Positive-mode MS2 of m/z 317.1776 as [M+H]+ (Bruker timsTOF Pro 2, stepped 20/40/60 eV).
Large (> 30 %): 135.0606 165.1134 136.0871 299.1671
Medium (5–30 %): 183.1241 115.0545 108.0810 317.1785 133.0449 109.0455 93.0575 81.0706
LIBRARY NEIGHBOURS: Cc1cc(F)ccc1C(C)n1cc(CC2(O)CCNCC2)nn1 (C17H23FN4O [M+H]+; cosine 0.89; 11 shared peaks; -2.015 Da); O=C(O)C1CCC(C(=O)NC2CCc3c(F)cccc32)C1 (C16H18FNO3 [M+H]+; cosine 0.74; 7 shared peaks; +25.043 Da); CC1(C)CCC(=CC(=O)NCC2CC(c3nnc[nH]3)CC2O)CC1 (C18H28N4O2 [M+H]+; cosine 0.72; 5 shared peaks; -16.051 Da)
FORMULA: C17H21FN4O
FRAGMENTS: 299.1671 C17H20FN4+; 183.1241 C8H15N4O+; 165.1134 C8H13N4+; 136.0871 C7H10N3+; 135.0606 C9H8F+; 133.0449 C9H6F+; 115.0545 C9H7+; 109.0455 C7H6F+
DIAGNOSTIC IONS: 109.0455 = fluorobenzyl
GROUPS: alcohol, secondary amine, benzene ring, piperidine, aryl fluoride
SMILES: OC1(Cc2cn(C3CCc4c(F)cccc43)nn2)CCNCC1
